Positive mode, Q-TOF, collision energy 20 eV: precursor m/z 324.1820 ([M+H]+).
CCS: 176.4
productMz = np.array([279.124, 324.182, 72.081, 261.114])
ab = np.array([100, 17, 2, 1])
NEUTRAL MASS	323.1746
FORMULA	C18H21N5O
FRAGMENTS	279.124 C16H15N4O+
RDBE	11
GROUPS	amide, tertiary amine, nitrile, pyridine
SMILES	Cc1nc(C(=O)N(CCN(C)C)Cc2ccccn2)ccc1C#N
NAME	5-cyano-N-[2-(dimethylamino)ethyl]-6-methyl-N-[(pyridin-2-yl)methyl]pyridine-2-carboxamide
